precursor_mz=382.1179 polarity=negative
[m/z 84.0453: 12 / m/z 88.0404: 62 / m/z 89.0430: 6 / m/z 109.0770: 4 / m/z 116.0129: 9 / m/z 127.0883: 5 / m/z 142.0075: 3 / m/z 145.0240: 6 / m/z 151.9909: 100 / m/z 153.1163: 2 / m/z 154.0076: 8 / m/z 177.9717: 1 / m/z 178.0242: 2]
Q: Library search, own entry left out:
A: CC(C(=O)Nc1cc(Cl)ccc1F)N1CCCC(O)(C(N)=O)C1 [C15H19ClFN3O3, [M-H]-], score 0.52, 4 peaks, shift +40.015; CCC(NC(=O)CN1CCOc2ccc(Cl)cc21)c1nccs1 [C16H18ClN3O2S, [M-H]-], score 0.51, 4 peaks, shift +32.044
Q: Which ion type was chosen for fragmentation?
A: [M+HCOO]-
Q: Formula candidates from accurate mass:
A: C16H20ClN3O3 (+1.1 ppm), C11H21Cl2N7O (+3.7 ppm), C15H25Cl2NO3 (-4.3 ppm); 59 CHNOPSFCl formulas within 10 ppm
Q: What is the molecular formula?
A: C16H20ClN3O3
Q: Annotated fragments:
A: 154.0076 C7H5ClNO-; 151.9909 C7H3ClNO-; 127.0883 C6H11N2O-; 116.0129 C7H2NO-; 109.0770 C6H9N2-; 84.0453 C4H6NO-
Q: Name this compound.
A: (3S,4S)-1-[2-(6-chloro-3,4-dihydro-2H-1,4-benzoxazin-4-yl)acetyl]-4-methylpyrrolidine-3-carboxamide
Q: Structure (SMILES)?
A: CC1CN(C(=O)CN2CCOc3ccc(Cl)cc32)CC1C(N)=O
Q: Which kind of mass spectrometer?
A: Bruker timsTOF Pro 2
Q: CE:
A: 60 eV
Q: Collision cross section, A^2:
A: 188.1
